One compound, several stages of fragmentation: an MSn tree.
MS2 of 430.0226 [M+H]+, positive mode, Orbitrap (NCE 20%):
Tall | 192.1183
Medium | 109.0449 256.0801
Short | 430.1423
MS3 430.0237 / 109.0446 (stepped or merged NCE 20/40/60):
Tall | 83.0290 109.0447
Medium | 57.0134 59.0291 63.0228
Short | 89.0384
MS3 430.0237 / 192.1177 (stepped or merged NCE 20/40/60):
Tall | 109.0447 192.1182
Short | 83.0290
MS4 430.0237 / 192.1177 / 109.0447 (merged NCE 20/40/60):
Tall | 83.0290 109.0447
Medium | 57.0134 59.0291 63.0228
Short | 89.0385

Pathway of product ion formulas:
C16H18BrFN3O3S+, minus C9H12BrN3O3S gives C7H6F+
Which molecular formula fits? C16H17BrFN3O3S
Q: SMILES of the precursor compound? c1nc(OC2CCCN(S(=O)(=O)Cc3ccc(F)cc3)C2)ncc1Br
